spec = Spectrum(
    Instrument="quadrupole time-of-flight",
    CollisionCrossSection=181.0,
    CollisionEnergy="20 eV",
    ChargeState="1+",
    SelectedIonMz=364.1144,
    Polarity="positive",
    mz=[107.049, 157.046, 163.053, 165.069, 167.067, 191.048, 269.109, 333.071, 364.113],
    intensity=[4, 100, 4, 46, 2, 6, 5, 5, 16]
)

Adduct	[M+H]+
Formula	C14H19F2N3O4S
Smiles	CNS(=O)(=O)C1CCN(C(=O)NCc2ccc(OC(F)F)cc2)C1
